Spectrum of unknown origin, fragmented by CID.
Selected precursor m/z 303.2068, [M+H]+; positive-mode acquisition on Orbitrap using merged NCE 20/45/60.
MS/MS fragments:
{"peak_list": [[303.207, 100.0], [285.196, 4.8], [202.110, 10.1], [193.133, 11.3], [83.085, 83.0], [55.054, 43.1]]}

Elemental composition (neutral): C18H26N2O2
SMILES: Cc1ccc(N2CCOCC2)c(NC(=O)C2CCCCC2)c1
